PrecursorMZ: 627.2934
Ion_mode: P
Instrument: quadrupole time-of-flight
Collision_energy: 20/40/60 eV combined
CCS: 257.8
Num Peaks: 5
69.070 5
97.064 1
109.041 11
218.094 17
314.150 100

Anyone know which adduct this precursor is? [2M+H]+
Molecular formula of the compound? C17H19N3O3
Structural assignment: c1(C(=O)Nc2ccc(OC(=O)C3CCCC3)cc2)cnn(C)c1
